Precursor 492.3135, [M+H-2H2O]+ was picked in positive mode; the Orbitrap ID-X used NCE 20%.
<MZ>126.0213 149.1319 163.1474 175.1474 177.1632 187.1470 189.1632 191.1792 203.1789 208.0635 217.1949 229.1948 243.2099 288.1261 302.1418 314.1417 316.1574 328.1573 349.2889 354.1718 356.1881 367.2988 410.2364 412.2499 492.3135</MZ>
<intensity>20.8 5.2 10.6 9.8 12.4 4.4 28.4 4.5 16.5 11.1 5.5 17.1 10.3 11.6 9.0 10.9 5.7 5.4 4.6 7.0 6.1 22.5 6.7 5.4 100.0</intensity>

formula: C28H49NO6S
smiles: C1CC2C3C(O)C(CC)C4CC(O)CCC4(C)C3CCC2(C)C1C(C)CCC(=O)NCCS(=O)(=O)O
name: Tauro-Obeticholic acid
